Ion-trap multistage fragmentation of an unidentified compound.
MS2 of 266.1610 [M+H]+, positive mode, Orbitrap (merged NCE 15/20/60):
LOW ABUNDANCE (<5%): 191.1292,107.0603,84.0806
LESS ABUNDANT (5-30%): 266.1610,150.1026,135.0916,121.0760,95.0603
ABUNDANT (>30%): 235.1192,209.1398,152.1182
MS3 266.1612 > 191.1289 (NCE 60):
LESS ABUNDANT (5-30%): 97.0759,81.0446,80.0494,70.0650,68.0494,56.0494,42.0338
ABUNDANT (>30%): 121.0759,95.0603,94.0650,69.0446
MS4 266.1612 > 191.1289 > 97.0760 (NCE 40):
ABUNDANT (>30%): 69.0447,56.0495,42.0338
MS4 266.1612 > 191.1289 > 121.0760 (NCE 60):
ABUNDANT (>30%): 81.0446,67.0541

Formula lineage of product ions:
C12H20N5O2+ -(C2H5NO2)-> C10H15N4+ -(C5H6N2)-> C5H9N2+
C12H20N5O2+ -(C2H5NO2)-> C10H15N4+ -(C3H6N2)-> C7H9N2+
formula: C12H19N5O2
smiles: CNC(=O)NCC(=O)N1CCC(c2cnc[nH]2)CC1
